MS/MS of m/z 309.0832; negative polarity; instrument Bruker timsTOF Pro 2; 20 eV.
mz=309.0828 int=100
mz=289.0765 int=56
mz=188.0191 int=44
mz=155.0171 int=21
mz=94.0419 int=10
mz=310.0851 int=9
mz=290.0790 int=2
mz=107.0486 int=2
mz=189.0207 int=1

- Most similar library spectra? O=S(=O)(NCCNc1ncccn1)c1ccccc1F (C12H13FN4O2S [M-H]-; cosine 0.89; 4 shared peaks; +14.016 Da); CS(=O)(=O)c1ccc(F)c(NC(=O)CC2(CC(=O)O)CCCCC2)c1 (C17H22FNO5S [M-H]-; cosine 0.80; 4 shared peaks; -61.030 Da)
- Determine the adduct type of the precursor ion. [M-H]-
- Predicted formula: C13H15FN4O2S
- Assign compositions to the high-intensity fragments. 289.0765 C13H13N4O2S-, 188.0191 C7H7FNO2S-, 155.0171 C7H7O2S-
- Enter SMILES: Fc1ccc(C)cc1S(=O)(=O)NCCNc1ncccn1
- Compound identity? 2-fluoro-5-methyl-N-{2-[(pyrimidin-2-yl)amino]ethyl}benzene-1-sulfonamide
